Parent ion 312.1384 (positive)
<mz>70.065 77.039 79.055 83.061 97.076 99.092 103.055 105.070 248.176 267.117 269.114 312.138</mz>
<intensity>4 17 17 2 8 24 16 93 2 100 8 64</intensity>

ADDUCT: [M+H]+
FORMULA: C14H21N3O3S
PRECURSOR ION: C14H22N3O3S+
SMILES: C(Cc1ccccc1)S(=O)(=O)N1CCN(CC(N)=O)CC1
NAME: 2-[4-(2-phenylethanesulfonyl)piperazin-1-yl]acetamide
INSTRUMENT: Bruker timsTOF Pro 2
COLLISION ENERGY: stepped 20/40/60 eV
CCS: 173.4
